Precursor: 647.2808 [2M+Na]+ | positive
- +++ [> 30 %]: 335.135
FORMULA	C16H19F3N2O
INSTRUMENT	Bruker timsTOF Pro 2
COLLISION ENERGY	20 eV
CCS	254.7
